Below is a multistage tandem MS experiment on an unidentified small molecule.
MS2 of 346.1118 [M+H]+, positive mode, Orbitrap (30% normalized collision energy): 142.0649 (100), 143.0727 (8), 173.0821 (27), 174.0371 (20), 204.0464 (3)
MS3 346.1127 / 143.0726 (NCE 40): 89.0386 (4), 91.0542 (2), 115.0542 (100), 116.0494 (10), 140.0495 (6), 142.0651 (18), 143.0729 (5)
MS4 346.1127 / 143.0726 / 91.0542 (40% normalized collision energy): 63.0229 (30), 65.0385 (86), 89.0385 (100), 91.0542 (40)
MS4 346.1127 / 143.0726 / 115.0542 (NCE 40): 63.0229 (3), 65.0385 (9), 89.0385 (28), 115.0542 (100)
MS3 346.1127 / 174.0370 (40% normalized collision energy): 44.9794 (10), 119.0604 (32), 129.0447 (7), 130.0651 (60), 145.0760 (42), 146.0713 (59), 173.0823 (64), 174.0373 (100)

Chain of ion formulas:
C19H16N5S+, minus C9H7N4S gives C10H9N+, minus CH2N gives C9H7+
C19H16N5S+, minus C9H8N4 gives C10H8NS+
{"formula": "C19H15N5S", "smiles": "Cn1c2ccccc2n2c(SCc3cnc4ccccc4c3)nnc12"}
